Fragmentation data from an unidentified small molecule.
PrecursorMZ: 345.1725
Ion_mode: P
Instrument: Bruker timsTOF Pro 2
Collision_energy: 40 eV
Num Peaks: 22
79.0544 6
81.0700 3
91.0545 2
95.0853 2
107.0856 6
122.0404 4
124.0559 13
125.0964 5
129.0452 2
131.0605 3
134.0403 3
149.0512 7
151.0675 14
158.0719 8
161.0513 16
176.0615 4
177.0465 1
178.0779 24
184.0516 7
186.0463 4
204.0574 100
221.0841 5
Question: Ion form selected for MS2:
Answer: [M+H]+
Question: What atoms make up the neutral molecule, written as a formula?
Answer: C18H21FN4O2
Question: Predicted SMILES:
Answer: O=C(Nc1cnn(-c2ccccc2F)c1)NC1CCCC2OCCC12
Question: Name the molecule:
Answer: 3-[1-(2-fluorophenyl)-1H-pyrazol-4-yl]-1-(octahydro-1-benzofuran-4-yl)urea
